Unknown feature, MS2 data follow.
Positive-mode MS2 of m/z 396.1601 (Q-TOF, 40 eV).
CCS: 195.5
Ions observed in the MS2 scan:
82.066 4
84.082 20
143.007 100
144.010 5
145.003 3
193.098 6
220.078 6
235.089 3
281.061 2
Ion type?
[M+H]+
What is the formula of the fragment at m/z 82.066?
C5H8N+
What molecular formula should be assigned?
C18H23ClFN5O2
Substructures:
amide; methoxy; secondary amine; benzene ring; piperidine; aryl fluoride; aryl chloride
Structure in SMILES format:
COCCN(Cc1ccc(F)cc1Cl)C(=O)c1cn(C2CCNCC2)nn1
